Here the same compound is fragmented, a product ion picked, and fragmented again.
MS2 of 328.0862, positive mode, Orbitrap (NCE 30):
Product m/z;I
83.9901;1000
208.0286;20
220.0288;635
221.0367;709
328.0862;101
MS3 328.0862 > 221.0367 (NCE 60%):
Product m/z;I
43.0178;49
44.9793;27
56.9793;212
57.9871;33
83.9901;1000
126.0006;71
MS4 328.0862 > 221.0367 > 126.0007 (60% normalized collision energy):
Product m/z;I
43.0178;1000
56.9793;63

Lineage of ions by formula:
C15H14N5O2S+ -(C7H7O)-> C8H7N5OS+
How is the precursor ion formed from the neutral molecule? [M+H]+
Give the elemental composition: C15H13N5O2S
SMILES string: Cc1ccc(OCc2nnc3sc(-c4cc(C)on4)nn23)cc1
Which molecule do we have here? 6-(5-methyl-3-isoxazolyl)-3-[(4-methylphenoxy)methyl][1,2,4]triazolo[3,4-b][1,3,4]thiadiazole
